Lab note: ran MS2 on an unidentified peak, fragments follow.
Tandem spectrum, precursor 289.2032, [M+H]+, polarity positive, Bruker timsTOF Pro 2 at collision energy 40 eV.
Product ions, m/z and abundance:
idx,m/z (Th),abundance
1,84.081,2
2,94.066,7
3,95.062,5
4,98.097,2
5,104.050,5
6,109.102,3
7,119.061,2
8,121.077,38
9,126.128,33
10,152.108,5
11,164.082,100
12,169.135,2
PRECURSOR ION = C16H25N4O+
FRAGMENTS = 164.082 C8H10N3O+, 152.108 C9H14NO+, 126.128 C8H16N+, 121.077 C7H9N2+, 104.050 C7H6N+, 95.062 C5H7N2+, 94.066 C6H8N+
FORMULA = C16H24N4O
RDBE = 7
SMILES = O=C(NC1CCc2[nH]cnc2C1)N1CCC2(CCC2)CC1
